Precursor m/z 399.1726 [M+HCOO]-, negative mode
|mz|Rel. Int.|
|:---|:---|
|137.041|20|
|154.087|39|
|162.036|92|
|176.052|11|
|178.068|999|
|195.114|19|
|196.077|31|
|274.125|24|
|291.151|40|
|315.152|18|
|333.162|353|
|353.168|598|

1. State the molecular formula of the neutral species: C18H24F2N2O3
2. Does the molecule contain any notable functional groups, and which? amide, benzene ring, aryl fluoride
3. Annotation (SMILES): CC(CC(=O)NC(CC(N)=O)C1CCOCC1)c1ccc(F)cc1F
4. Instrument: Bruker timsTOF Pro 2
5. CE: stepped 20/40/60 eV
6. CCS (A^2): 189.2
